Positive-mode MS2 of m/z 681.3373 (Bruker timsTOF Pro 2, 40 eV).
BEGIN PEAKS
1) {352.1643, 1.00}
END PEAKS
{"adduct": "[2M+Na]+", "formula": "C18H23N3O3", "precursor_ion": "C36H46N6NaO6+", "fragments": "352.1643 C18H23N3NaO3+", "rdbe": "9"}
